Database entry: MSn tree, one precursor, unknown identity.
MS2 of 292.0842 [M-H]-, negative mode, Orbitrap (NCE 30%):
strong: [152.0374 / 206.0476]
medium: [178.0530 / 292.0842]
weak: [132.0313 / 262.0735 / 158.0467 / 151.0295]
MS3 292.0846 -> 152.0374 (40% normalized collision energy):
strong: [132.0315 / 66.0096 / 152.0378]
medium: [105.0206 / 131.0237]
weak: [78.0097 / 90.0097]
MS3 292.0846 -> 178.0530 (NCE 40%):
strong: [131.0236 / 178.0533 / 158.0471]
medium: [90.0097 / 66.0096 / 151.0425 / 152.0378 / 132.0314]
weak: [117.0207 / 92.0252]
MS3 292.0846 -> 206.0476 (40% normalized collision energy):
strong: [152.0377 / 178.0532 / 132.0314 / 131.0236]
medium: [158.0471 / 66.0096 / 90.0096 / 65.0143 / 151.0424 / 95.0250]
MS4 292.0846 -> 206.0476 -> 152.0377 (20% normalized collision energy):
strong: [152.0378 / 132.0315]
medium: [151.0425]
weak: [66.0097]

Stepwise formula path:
C12H11FN5O3- -(C7H8O3)-> C5H3FN5-
C12H11FN5O3- -(C5H6O3)-> C7H5FN5-
C12H11FN5O3- -(CH7FO3)-> C11H4N5-
formula	C12H12FN5O3
smiles	C#CC1(CO)OC(n2cnc3c(N)nc(F)nc32)CC1O
name	Islatravir
